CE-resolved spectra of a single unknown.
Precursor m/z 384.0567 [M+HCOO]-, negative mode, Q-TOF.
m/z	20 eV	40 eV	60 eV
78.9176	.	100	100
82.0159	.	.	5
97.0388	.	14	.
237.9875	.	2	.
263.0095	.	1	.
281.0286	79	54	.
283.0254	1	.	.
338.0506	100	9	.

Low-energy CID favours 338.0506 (C14H17BrN3O2-), whereas high-energy CID favours 78.9176 (Br-).
{"fragments": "338.0506 C14H17BrN3O2-; 281.0286 C12H14BrN2O-; 97.0388 C4H5N2O-; 78.9176 Br-", "formula": "C14H18BrN3O2", "smiles": "CCc1ccc(Br)cc1C(=O)N1CC(NC(=O)NC)C1", "name": "1-[1-(5-bromo-2-ethylbenzoyl)azetidin-3-yl]-3-methylurea"}
